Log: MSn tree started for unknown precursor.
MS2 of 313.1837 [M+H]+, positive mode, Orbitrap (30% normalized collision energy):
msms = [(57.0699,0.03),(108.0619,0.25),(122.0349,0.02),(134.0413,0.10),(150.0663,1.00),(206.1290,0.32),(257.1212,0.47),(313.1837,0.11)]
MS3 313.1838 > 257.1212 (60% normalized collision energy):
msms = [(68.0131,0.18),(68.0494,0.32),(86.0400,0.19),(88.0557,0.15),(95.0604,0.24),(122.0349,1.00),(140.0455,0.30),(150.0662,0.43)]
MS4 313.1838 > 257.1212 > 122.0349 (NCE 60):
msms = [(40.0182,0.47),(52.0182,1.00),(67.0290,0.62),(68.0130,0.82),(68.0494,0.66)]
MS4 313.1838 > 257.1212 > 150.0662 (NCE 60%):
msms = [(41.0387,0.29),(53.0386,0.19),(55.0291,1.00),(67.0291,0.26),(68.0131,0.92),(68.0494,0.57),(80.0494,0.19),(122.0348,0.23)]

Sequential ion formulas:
C15H23F2N4O+ -(C4H8)-> C11H15F2N4O+ -(C4H7F2N)-> C7H8N3O+
Which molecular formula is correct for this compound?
C15H22F2N4O
Putative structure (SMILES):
CCC(C)n1ncc(NC(=O)N2CCC(F)(F)C2)c1C1CC1
